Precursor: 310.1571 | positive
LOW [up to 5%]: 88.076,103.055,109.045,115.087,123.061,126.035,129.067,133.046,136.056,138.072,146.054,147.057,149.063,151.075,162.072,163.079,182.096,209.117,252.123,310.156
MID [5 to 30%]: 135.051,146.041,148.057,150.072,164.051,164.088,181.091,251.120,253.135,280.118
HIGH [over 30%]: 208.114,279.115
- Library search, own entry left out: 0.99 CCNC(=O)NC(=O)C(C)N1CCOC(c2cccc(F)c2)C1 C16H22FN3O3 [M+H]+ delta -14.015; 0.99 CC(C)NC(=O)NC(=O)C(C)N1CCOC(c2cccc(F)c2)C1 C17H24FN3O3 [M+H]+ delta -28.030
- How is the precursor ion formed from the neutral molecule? [M+H]+
- neutral_monoisotopic_mass: 309.1489
- Which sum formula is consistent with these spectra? C15H20FN3O3
- Assigned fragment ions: 279.115 C14H16FN2O3+, 251.120 C13H16FN2O2+, 208.114 C12H15FNO+, 181.091 C10H12FNO+, 164.088 C10H11FN+, 150.072 C9H9FN+, 148.057 C9H7FN+, 146.041 C9H5FN+
- Report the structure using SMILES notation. CNC(=O)NC(=O)C(C)N1CCOC(c2cccc(F)c2)C1
- Which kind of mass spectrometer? Bruker timsTOF Pro 2
- Energy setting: stepped 20/40/60 eV
- CCS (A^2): 173.9
